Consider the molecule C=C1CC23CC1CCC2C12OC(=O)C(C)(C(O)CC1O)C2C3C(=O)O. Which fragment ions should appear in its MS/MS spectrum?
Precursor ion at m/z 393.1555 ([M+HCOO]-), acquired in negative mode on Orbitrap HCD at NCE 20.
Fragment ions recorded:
peak;m/z;intensity
1;241.1577;25
2;259.1687;119
3;303.1579;62
4;347.1475;999
